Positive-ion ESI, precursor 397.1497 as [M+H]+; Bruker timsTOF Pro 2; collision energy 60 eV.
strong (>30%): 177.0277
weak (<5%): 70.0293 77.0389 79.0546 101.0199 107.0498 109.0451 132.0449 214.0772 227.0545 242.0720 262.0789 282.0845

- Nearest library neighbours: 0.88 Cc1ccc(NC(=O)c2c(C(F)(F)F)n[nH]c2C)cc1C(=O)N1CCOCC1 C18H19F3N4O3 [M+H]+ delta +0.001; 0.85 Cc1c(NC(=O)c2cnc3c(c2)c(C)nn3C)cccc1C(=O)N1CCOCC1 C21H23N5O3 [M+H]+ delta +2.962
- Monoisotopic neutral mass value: 396.1409
- Candidate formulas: C16H24F3N2O4P (-0.4 ppm), C11H19F3N10OS (+2.1 ppm), C18H19F3N4O3 (+3.8 ppm), C15H23F3N4O3S (-4.7 ppm), C21H18F2N4O2 (+6.7 ppm); 148 CHNOPSFCl formulas within 10 ppm
- Anyone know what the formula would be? C18H19F3N4O3
- Inferred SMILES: Cc1ccc(NC(=O)c2cnn(C)c2C(F)(F)F)cc1C(=O)N1CCOCC1
